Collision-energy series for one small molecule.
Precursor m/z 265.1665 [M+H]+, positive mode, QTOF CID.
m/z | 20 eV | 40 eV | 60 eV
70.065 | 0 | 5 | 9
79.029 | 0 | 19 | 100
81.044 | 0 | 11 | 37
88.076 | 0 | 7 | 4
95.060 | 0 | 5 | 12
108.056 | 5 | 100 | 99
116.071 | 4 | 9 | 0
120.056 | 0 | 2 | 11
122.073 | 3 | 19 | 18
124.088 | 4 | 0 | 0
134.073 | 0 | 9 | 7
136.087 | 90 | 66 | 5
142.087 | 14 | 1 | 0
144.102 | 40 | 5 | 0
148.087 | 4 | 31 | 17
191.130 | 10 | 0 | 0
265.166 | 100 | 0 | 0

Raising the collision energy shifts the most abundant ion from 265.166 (C13H21N4O2+) to 79.029 (C4H3N2+).
- Propose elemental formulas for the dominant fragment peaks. 148.087 C8H10N3+; 144.102 C7H14NO2+; 142.087 C7H12NO2+; 136.087 C7H10N3+; 122.073 C6H8N3+; 120.056 C6H6N3+; 108.056 C5H6N3+; 95.060 C5H7N2+
- What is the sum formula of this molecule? C13H20N4O2
- Structure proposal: CCOC(=O)CN1CCCN(c2cnccn2)CC1
